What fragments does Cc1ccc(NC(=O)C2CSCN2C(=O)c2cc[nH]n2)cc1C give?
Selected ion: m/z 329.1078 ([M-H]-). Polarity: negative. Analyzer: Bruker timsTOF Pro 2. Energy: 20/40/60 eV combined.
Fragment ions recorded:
67.0309,0.05 "C3H3N2-"
118.0638,0.04
119.0252,0.04 "C6H3N2O-"
120.0817,1.00 "C8H10N-"
134.0366,0.11 "C6H4N3O-"
136.0494,0.15
136.0535,0.06
162.0275,0.06
163.0355,0.03
163.0380,0.03
163.0455,0.04
189.0985,0.04
189.1032,0.13 "C11H13N2O-"
189.1086,0.06
265.1101,0.03 "C15H13N4O-"
283.1234,0.62 "C15H15N4O2-"
CCS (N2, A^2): 180.9
